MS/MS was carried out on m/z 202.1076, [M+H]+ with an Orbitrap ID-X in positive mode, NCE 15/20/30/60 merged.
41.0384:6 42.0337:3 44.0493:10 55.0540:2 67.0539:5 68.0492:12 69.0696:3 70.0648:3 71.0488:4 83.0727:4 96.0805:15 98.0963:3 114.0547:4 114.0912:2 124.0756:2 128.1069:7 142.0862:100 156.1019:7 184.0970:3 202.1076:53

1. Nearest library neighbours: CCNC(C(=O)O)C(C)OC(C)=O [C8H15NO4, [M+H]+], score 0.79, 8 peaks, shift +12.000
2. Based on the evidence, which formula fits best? C9H15NO4
3. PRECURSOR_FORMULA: C9H16NO4+
4. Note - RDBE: 3
5. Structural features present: carboxylic acid; lactam; methoxy
6. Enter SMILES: C1(OC)CCCCN(CC(=O)O)C1=O
